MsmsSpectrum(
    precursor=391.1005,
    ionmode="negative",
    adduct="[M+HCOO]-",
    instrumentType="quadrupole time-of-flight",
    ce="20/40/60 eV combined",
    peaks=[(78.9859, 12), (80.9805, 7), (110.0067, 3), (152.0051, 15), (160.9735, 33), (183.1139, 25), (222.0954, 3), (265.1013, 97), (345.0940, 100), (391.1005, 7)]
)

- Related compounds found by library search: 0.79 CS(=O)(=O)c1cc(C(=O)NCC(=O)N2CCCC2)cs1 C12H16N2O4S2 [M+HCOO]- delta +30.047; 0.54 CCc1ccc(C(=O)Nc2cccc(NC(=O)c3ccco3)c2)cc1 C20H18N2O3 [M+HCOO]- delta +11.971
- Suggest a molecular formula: C14H22N2O4S2
- What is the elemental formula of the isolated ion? C15H23N2O6S2-
- Which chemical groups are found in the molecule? sulfone, methoxy, urea, thiophene
- Structural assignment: COCC1(CNC(=O)NCc2ccc(S(C)(=O)=O)s2)CCC1
